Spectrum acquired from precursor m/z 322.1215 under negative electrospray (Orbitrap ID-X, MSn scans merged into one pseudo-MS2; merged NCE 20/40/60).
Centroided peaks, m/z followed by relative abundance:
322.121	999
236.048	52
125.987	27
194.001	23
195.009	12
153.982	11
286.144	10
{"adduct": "[M-H]-", "formula": "C17H22ClNO3", "smiles": "c1c(C(=O)N2CCC(C3CCOCC3)CC2)ccc(O)c1Cl"}
